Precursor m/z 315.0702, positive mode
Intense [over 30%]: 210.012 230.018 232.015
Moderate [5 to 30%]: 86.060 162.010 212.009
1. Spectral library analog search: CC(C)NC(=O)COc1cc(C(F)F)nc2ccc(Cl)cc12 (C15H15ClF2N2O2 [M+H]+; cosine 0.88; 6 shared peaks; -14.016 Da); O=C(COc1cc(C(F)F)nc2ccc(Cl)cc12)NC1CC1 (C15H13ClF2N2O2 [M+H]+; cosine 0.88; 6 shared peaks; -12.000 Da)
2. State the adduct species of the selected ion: [M+H]+
3. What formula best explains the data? C14H13ClF2N2O2
4. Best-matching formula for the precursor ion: C14H14ClF2N2O2+
5. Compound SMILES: CCNC(=O)COc1cc(C(F)F)nc2ccc(Cl)cc12
6. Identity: 2-{[6-chloro-2-(difluoromethyl)quinolin-4-yl]oxy}-N-ethylacetamide
7. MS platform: Bruker timsTOF Pro 2
8. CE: 40 eV
9. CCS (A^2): 170.0
